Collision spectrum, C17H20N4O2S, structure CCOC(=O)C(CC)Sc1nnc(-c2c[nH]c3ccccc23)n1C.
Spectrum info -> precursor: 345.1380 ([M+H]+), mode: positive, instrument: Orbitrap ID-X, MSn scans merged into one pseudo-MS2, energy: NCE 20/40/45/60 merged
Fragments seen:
74.0058 | 14% / 89.0385 | 23% / 90.0463 | 18% / 114.0337 | 11% / 115.0415 | 21% / 116.0494 | 13% / 117.0572 | 39% / 131.0603 | 10% / 142.0525 | 43% / 143.0603 | 23% / 155.0602 | 25% / 157.0759 | 10% / 170.0712 | 15% / 229.0544 | 60% / 230.0622 | 10% / 231.0700 | 100%
